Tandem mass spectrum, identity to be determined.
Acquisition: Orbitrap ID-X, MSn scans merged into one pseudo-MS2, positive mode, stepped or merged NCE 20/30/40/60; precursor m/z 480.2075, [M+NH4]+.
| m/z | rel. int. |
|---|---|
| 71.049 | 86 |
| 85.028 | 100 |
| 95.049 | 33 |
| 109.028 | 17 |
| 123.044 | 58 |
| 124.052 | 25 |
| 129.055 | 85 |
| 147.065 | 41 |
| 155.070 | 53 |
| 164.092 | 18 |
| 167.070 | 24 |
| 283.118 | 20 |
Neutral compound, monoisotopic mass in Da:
462.1737
PRECURSOR_FORMULA:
C20H34NO12+
Deduce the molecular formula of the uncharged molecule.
C20H30O12
Contained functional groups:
alcohol; methoxy; glycoside; benzene ring
SMILES:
COc1ccc(OC2OC(COC3OC(C)C(O)C(O)C3O)C(O)C(O)C2O)cc1OC
